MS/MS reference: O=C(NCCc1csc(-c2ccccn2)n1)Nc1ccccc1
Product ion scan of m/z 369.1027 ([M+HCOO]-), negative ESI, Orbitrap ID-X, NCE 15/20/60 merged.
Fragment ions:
Product m/z;height;label
323.0971;7.5;C17H15N4OS-
230.0390;13.7;C11H8N3OS-
92.0500;14.9;C6H6N-
44.9977;100.0;
41.9980;2.5;CNO-
